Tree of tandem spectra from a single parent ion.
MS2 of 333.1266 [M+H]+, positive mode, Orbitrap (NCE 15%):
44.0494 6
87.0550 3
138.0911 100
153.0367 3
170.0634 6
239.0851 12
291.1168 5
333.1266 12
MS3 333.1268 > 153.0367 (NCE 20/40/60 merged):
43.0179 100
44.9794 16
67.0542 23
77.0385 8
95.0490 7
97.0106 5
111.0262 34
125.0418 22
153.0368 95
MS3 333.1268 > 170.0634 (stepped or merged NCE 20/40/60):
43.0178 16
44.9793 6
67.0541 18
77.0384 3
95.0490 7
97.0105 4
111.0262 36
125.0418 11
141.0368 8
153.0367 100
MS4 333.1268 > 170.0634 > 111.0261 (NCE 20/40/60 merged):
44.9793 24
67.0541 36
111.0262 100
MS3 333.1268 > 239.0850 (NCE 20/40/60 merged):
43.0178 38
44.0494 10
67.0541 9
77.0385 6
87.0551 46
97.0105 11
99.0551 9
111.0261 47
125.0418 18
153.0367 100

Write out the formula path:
C17H21N2O3S+ -(C9H12N2O2)-> C8H9OS+
C17H21N2O3S+ -(C9H9NO2)-> C8H12NOS+ -(C2H5NO)-> C6H7S+
C17H21N2O3S+ -(C6H6O)-> C11H15N2O2S+
- Elemental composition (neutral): C17H20N2O3S
- SMILES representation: c1ccccc1OCCNC(=O)NCCc1ccc(C(C)=O)s1
